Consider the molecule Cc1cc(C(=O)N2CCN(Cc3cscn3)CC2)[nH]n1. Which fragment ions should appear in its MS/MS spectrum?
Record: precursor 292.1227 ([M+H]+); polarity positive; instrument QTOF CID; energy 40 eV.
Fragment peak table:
"m/z","Abundance","label"
"70.995","9",""
"98.006","72","C4H4NS+"
"108.056","18","C5H6N3+"
"109.040","100","C5H5N2O+"
"152.082","26","C7H10N3O+"
"178.098","22","C9H12N3O+"
"184.090","14","C8H14N3S+"
"206.039","22",""
Collision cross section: 169.9
